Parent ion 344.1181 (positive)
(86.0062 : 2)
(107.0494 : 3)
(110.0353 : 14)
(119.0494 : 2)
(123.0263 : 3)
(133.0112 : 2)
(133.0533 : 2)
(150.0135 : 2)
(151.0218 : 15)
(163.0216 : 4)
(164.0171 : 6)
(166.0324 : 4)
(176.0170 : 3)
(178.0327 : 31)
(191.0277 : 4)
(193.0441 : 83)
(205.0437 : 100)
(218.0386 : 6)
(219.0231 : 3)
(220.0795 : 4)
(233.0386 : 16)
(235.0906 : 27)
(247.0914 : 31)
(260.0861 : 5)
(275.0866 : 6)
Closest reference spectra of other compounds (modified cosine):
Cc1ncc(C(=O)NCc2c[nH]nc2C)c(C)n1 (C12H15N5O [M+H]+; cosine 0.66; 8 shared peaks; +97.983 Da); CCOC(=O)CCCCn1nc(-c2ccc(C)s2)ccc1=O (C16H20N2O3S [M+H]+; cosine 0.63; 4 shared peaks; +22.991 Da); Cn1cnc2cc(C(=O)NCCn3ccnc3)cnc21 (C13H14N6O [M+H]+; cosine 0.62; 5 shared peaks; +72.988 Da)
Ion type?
[M+H]+
What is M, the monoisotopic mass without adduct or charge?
343.1103
Which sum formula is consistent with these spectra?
C16H17N5O2S
Translate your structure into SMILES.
CC(C)Oc1ccc(-c2csc(NC(=O)Cn3cncn3)n2)cc1
Instrument:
Bruker timsTOF Pro 2
Which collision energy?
40 eV
CCS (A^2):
195.4
